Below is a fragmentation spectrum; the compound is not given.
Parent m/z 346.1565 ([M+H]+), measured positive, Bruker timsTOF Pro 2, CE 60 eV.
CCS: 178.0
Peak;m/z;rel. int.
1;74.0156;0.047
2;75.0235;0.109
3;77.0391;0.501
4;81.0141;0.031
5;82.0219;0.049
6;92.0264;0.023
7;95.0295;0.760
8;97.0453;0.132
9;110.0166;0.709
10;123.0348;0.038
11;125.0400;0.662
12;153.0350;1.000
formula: C18H20FN3O3
smiles: COc1cccc(C(=O)N2CCCC(c3noc(C4CC4)n3)C2)c1F
